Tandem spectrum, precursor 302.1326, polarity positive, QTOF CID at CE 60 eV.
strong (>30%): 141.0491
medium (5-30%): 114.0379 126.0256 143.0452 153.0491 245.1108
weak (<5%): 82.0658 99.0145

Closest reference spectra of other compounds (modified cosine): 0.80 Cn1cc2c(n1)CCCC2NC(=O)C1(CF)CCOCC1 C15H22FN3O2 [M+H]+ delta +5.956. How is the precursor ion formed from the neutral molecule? [M+H]+. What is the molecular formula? C16H19N3OS. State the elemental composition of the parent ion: C16H20N3OS+. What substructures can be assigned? amide; primary amine; benzene ring; thiazole. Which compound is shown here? 2-amino-N-methyl-N-(6-phenyl-4,5,6,7-tetrahydro-1,3-benzothiazol-2-yl)acetamide. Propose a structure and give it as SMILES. c1ccccc1C1CCc2nc(N(C)C(=O)CN)sc2C1.
